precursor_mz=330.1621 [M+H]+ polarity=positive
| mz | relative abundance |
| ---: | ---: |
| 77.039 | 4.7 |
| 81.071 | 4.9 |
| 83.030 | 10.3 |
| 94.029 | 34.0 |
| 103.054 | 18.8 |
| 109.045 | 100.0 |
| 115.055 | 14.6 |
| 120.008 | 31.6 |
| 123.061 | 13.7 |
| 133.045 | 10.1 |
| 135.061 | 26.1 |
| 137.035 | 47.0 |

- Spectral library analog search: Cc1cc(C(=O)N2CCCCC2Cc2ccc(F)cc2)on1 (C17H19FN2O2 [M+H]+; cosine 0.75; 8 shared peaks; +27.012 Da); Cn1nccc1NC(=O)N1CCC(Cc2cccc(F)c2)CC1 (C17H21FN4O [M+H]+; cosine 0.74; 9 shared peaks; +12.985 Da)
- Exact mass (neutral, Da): 329.1540
- Give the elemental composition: C18H20FN3O2
- Which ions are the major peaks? 137.035 C6H5N2O2+; 135.061 C9H8F+; 120.008 C6H2NO2+; 109.045 C7H6F+; 94.029 C5H4NO+
- Which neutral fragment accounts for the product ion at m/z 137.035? C12H16FN
- Tentative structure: C(c1cccc(F)c1)C1(C)CCCN1C(=O)c1cc(C(N)=O)c[nH]1
- Instrument: Bruker timsTOF Pro 2
- CE: 60 eV
- Collision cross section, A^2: 177.8
